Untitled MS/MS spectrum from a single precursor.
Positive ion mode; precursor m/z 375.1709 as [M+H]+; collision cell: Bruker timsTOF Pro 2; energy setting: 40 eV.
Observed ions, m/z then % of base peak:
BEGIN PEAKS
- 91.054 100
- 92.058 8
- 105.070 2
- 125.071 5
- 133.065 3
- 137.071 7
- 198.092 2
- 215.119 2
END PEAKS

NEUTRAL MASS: 374.1630
PRECURSOR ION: C23H23N2O3+
FRAGMENTS: 137.071 C7H9N2O+; 133.065 C9H9O+; 125.071 C6H9N2O+; 91.054 C7H7+
FORMULA: C23H22N2O3
GROUPS: amide; benzene ring; pyridine
SMILES: O=C(NCc1ccnc(OCc2ccccc2)c1)C1COc2ccccc2C1
